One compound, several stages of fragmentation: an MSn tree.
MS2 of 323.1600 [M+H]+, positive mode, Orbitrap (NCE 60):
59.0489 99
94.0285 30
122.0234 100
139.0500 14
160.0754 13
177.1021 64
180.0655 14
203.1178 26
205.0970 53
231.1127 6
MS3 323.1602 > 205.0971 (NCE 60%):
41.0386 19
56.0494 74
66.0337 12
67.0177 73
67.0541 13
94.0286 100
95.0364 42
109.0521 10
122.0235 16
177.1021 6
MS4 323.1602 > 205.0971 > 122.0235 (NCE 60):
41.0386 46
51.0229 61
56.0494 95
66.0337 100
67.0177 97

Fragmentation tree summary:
C16H23N2O5+ -(C5H10O3)-> C11H13N2O2+ -(C5H9N)-> C6H4NO2+
Molecular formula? C16H22N2O5. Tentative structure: COCCOc1cc(C(=O)NC2(C(=O)OC)CCCC2)ccn1.
